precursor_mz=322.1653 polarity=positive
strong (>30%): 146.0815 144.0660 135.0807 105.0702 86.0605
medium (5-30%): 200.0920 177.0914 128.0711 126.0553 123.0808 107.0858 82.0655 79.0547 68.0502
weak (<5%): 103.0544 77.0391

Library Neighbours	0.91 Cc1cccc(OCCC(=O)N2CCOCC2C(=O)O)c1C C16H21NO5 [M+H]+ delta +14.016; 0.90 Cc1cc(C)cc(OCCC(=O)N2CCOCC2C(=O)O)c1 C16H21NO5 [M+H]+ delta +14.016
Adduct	[M+H]+
Neutral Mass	321.1576
Candidate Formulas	C13H19F4N5 (+1.1 ppm), C17H23NO5 (+1.2 ppm), C18H27NS2 (-1.5 ppm), C12H24ClF4N3 (-4.6 ppm), C10H20FN7O4 (+6.1 ppm); 27 CHNOPSFCl formulas within 10 ppm
Formula	C17H23NO5
Smiles	COC(=O)C1CC(O)CN1C(=O)CCOc1cccc(C)c1C
Instrument	Bruker timsTOF Pro 2
Collision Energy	40 eV
Ccs	180.0
